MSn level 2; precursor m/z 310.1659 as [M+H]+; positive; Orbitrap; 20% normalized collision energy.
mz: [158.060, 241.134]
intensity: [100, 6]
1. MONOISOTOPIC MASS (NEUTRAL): 309.1590
2. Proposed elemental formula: C17H19N5O
3. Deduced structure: c1ccc(-c2ncc(CN3CCCC(n4cncn4)C3)o2)cc1
